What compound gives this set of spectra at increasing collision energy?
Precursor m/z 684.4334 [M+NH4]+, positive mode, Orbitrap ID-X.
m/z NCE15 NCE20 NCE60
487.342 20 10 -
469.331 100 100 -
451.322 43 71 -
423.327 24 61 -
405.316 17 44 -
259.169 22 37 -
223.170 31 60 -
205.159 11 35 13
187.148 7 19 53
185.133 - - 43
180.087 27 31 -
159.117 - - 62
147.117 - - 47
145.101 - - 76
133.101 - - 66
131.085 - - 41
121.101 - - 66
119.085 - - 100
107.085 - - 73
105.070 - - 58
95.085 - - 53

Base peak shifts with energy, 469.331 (C30H45O4+) first, then 119.085 (C9H11+) at the top of the ramp.
Fragments: 487.342 C30H47O5+, 469.331 C30H45O4+, 451.322 C30H43O3+, 423.327 C29H43O2+, 405.316 C29H41O+, 259.169 C17H23O2+, 223.170 C14H23O2+, 205.159 C14H21O+
Formula: C36H58O11
Smiles: CC1(C)CCC2(C(=O)OC3OC(CO)C(O)C(O)C3O)CCC3(C)C(=CCC4C5(C)CC(O)C(O)C(C)(C)C5C(O)CC43C)C2C1O
